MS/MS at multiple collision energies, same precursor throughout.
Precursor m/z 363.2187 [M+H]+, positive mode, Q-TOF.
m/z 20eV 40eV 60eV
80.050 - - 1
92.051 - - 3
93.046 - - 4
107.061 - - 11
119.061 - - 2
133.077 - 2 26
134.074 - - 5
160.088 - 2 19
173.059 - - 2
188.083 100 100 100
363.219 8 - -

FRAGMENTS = 188.083 C10H10N3O+; 160.088 C9H10N3+
FORMULA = C22H26N4O
SMILES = Cc1ccc(C2CC(C)N(C(=O)c3c(C)nn4c(C)cc(C)nc34)C2)cc1
